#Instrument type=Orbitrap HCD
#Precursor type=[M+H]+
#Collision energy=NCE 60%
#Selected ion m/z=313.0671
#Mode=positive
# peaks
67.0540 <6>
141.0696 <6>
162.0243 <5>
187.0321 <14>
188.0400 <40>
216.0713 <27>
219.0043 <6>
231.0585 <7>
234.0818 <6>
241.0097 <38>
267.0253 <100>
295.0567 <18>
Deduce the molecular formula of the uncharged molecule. C13H16N2O3S2
Please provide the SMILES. CS(=O)(=O)c1cccc2sc(N3CCCC(O)C3)nc12
